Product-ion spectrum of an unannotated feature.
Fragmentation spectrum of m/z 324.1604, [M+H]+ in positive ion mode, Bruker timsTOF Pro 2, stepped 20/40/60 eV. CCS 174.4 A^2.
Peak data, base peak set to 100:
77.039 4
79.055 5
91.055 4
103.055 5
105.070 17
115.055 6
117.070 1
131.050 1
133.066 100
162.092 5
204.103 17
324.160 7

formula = C20H21NO3
groups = amide; benzene ring
smiles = Cc1ccc2c(c1)CN(C(=O)C1OCCc3ccccc31)CCO2
